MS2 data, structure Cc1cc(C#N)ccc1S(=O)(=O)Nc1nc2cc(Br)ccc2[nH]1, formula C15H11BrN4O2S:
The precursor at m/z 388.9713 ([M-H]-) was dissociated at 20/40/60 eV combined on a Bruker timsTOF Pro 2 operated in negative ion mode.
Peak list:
strong (>30%): 388.971 325.010
medium (5-30%): 208.959 180.012 132.045 116.050 78.918
weak (<5%): 307.982
